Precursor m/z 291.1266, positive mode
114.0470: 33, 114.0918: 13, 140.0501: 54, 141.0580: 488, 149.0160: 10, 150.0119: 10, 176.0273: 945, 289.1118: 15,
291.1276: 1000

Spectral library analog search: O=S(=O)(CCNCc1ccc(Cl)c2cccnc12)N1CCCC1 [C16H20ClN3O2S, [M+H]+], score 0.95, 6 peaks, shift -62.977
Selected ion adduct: [M+H]+
Possible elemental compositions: C16H19ClN2O (+2.5 ppm), C15H24Cl2O (-3.8 ppm), C12H23N2O2PS (-8.5 ppm); 30 CHNOPSFCl formulas within 10 ppm
What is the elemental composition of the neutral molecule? C16H19ClN2O
Single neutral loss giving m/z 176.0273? C6H13NO
Inferred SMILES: c1ccnc2c(CN3CCC(CO)CC3)cc(Cl)cc12
Instrument: Bruker timsTOF Pro 2
Collision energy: stepped 20/40/60 eV
CCS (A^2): 165.1
